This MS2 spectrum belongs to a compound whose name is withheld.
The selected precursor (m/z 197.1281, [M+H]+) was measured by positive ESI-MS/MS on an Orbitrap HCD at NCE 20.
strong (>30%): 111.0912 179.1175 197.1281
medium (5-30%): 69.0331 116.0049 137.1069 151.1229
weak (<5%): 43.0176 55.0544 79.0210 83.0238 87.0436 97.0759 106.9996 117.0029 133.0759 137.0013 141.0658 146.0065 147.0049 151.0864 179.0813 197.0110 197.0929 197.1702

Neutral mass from [M+H]+: 197.1281 - 1.0073 = 196.1208 Da.
Against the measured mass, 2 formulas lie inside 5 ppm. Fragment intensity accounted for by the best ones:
C10H16N2O2 -1.8 ppm, 91%
C5H17ClN6 +2.6 ppm, 1%
Note: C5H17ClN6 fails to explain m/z 111.0912, but C10H16N2O2 accounts for it as C6H11N2+.
Looks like C10H16N2O2 is the answer: fragments fit, -1.8 ppm, RDBE 4.
Fragment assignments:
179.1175 C10H15N2O+, loss of water (H2O)
151.1229 C9H15N2+, loss of formic acid (or H2O + CO) (CH2O2)
137.1069 C8H13N2+, loss of acetic acid (C2H4O2)
111.0912 C6H11N2+, loss of C4H6O2
69.0331 C4H5O+, loss of C6H12N2O
Conclusion: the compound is Cc1nn(C(C)CC(=O)O)c(C)c1C, formula C10H16N2O2.
